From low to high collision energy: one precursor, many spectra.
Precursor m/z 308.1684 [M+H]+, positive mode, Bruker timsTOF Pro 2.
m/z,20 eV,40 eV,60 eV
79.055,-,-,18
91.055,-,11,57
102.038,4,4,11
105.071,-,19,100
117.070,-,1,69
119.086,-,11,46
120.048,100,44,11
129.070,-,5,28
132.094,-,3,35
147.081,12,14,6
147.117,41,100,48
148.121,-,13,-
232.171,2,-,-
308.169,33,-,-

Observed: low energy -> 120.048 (C4H10NOS+) base peak; high energy -> 105.071 (C8H9+) base peak.
- Write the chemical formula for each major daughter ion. 147.117 C11H15+, 147.081 C10H11O+, 132.094 C10H12+, 129.070 C10H9+, 120.048 C4H10NOS+, 119.086 C9H11+, 117.070 C9H9+, 105.071 C8H9+
- Empirical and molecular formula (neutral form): C17H25NO2S
- SMILES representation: CC(C)c1ccc(C(C)CC(=O)N2CCS(=O)CC2)cc1
- Can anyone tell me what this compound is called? 4-{3-[4-(propan-2-yl)phenyl]butanoyl}-1lambda4-thiomorpholin-1-one
